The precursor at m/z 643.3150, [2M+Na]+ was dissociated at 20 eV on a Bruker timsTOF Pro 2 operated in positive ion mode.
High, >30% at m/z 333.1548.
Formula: C14H22N4O4
